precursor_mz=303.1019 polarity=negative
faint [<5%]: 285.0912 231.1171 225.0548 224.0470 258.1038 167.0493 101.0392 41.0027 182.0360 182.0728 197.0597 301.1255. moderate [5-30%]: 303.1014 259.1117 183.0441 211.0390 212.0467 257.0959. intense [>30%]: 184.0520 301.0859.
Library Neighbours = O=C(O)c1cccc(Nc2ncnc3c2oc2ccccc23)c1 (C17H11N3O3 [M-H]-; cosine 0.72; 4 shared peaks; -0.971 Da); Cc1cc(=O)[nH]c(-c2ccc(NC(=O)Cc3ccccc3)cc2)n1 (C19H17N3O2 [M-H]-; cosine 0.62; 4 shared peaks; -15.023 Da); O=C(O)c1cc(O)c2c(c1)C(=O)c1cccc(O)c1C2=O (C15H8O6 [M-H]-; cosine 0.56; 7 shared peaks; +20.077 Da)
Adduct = [M-H]-
Formula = C20H16O3
Fragments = 259.1117 C19H15O-, 184.0520 C12H8O2-, 183.0441 C12H7O2-
Groups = ketone; phenol; benzene ring
Name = 2-benzyl-3,9-dihydroxy-7,8-dihydro-1H-phenalen-1-one
Smiles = O=C1CCc2cccc3c(O)c(Cc4ccccc4)c(O)c1c23
Instrument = Orbitrap ID-X
Collision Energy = NCE 75
